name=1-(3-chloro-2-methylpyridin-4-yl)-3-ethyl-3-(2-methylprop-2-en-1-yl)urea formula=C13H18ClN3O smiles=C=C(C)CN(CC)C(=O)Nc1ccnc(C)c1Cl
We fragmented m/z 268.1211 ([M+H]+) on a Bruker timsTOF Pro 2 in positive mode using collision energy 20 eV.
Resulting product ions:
strong (>30%): 169.017 [C7H6ClN2O+]
medium (5-30%): 100.112 [C6H14N+] 126.092 [C7H12NO+] 268.122 [C13H19ClN3O+]
weak (<5%): 98.061 [C5H8NO+] 143.038 [C6H8ClN2+] 144.022
